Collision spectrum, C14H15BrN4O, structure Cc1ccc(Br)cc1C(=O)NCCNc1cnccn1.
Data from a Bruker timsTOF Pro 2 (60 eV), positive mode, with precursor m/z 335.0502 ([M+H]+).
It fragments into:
mz	intensity	Ion
168.965	1.00	C7H6Br+
90.047	0.53	C7H6+
89.039	0.26	C7H5+
196.961	0.17	C8H6BrO+
